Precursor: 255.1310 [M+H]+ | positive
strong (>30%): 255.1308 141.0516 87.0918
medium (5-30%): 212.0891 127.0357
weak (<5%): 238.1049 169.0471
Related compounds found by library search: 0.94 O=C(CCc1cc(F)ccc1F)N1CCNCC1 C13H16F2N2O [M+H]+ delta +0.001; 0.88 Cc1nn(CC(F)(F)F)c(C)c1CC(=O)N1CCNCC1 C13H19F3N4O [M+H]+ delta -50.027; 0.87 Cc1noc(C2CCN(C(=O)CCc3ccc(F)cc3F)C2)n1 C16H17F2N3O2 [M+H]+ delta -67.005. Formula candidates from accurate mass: C13H16F2N2O (+2.6 ppm), C12H21ClF2O (-4.6 ppm), C13H19FN2S (-6.2 ppm), C16H15FN2 (+7.1 ppm); 15 CHNOPSFCl formulas within 10 ppm. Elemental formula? C13H16F2N2O. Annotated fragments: 238.1049 C13H14F2NO+; 212.0891 C11H12F2NO+; 169.0471 C9H7F2O+; 141.0516 C8H7F2+; 127.0357 C7H5F2+; 87.0918 C4H11N2+. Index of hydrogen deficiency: 6. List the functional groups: amide; secondary amine; benzene ring; piperazine; aryl fluoride. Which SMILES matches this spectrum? O=C(CCc1ccc(F)cc1F)N1CCNCC1. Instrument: Bruker timsTOF Pro 2. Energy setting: 20 eV. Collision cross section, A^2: 154.6.
